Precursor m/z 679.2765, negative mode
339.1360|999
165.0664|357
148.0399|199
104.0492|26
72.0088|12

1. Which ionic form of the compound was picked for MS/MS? [2M-H]-
2. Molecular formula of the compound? C19H20N2O4
3. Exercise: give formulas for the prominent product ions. 339.1360 C19H19N2O4-; 165.0664 C8H9N2O2-; 148.0399 C8H6NO2-
4. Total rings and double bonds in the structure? 11
5. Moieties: carboxylic acid, amide, benzene ring, pyridine
6. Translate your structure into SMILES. O=C(Cc1ccc2c(c1)CCCO2)NC(Cc1ccncc1)C(=O)O
7. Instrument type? Bruker timsTOF Pro 2
8. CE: 20/40/60 eV combined
9. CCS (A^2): 247.7
